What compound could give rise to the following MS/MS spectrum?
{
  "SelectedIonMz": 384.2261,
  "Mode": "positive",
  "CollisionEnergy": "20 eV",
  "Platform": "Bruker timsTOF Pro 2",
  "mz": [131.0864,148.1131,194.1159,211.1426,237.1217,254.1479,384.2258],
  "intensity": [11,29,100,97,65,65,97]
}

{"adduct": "[M+H]+", "formula": "C20H28F3N3O", "smiles": "CC1(NC(=O)NCCC2CCN(CC(F)(F)F)CC2)Cc2ccccc2C1", "name": "3-(2-methyl-2,3-dihydro-1H-inden-2-yl)-1-{2-[1-(2,2,2-trifluoroethyl)piperidin-4-yl]ethyl}urea"}
